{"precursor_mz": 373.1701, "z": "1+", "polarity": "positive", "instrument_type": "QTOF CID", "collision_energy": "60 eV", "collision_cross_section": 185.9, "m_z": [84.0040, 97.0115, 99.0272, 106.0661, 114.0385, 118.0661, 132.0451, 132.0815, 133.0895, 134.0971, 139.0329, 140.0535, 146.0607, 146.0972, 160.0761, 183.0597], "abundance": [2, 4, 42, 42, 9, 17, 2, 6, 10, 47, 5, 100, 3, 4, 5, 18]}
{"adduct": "[M+H]+", "formula": "C19H24N4O2S", "name": "3-[1-(2,4-dimethyl-1,3-thiazol-5-yl)ethyl]-1-[2-oxo-2-(1,2,3,4-tetrahydroquinolin-1-yl)ethyl]urea", "smiles": "Cc1nc(C)c(C(C)NC(=O)NCC(=O)N2CCCc3ccccc32)s1"}
